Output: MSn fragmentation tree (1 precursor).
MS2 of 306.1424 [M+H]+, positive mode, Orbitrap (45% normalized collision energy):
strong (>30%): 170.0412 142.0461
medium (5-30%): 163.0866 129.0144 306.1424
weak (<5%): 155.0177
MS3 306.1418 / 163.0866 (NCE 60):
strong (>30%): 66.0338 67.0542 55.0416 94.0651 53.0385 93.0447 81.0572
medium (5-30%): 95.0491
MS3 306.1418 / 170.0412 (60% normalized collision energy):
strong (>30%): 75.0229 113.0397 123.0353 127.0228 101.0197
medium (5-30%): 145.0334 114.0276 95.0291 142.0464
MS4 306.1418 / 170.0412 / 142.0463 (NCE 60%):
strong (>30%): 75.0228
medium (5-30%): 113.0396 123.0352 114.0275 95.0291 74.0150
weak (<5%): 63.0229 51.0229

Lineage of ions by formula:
C16H18F2N3O+, minus C7H7F2N gives C9H11N2O+
C16H18F2N3O+, minus C8H12N2 gives C8H6F2NO+, minus CO gives C7H6F2N+
1. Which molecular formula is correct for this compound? C16H17F2N3O
2. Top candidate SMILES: CN(C(=O)c1c2c(nn1C)CCCC2)c1cc(F)ccc1F
